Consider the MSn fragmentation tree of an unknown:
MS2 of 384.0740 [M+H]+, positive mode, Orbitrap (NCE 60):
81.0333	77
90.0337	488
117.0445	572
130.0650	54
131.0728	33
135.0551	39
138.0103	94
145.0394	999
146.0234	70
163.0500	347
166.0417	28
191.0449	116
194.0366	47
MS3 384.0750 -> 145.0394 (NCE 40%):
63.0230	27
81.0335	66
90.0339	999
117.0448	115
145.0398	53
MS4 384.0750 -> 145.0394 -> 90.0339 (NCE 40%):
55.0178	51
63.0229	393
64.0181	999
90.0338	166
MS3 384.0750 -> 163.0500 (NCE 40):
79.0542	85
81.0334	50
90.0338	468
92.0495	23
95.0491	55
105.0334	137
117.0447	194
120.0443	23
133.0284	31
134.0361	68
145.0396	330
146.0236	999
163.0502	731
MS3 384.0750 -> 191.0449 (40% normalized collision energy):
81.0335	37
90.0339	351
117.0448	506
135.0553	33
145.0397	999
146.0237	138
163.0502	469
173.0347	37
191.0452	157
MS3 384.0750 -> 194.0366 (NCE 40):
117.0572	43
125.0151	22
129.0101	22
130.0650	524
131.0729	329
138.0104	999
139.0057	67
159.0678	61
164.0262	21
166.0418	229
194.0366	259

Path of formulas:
C19H15ClN3O4+ -(C11H10ClNO3)-> C8H5N2O+ -(C2HNO)-> C6H4N+
C19H15ClN3O4+ -(C11H8ClNO2)-> C8H7N2O2+
C19H15ClN3O4+ -(C10H8ClNO)-> C9H7N2O3+
C19H15ClN3O4+ -(C9H6N2O3)-> C10H9ClNO+
{"formula": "C19H14ClN3O4", "smiles": "O=C(OC1CCN(c2ccccc2Cl)C1=O)c1n[nH]c(=O)c2ccccc12"}
